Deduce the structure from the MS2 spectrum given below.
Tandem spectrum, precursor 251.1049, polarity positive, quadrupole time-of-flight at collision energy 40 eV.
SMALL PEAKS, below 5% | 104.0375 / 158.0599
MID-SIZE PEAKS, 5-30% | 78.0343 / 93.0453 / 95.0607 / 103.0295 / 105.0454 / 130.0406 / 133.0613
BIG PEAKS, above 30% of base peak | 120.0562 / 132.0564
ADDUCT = [M+H]+
FORMULA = C13H10N6
SMILES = N#Cc1cccnc1NCc1nnc2ccccn12
